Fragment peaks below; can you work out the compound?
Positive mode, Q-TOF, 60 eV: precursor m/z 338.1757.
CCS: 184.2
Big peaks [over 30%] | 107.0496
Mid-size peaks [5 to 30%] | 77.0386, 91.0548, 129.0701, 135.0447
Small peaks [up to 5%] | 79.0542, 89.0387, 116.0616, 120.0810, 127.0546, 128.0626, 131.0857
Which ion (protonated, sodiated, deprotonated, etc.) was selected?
[M+H]+
Which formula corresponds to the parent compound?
C21H23NO3
Give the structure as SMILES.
CN(Cc1ccc(C(=O)O)cc1)C(=O)CC1CCc2ccccc2C1
